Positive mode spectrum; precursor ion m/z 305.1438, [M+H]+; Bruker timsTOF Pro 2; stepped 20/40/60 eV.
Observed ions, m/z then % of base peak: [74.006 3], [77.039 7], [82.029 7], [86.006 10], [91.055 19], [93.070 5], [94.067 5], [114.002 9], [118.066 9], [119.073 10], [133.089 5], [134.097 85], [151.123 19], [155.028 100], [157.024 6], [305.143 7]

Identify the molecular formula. C15H20N4OS. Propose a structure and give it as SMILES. CNc1snc(C)c1C(=O)NCc1cccc(N(C)C)c1.
